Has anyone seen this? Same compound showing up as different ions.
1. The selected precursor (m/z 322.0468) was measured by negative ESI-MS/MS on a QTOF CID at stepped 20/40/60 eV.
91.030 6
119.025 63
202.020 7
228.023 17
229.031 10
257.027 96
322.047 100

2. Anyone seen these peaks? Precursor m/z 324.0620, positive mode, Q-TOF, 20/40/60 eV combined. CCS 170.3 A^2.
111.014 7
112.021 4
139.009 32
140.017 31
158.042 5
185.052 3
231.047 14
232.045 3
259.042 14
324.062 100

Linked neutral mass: 323.0541 from 322.0468 as [M-H]-; 323.0547 from 324.0620 as [M+H]+
Question: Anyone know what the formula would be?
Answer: C14H11F2N3O2S
Question: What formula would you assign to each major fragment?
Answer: from the [M-H]- precursor, 257.027 C12H7N3O2S-; 228.023 C11H6N3OS-
Question: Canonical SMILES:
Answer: Cc1csc2nc(-c3ccc(OCC(F)F)cn3)[nH]c(=O)c12
